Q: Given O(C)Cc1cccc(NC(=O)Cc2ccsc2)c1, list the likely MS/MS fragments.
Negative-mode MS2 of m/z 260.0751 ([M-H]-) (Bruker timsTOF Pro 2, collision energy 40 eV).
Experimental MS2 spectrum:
strong (>30%): 136.076
medium (5-30%): 106.068 122.991
weak (<5%): 260.079
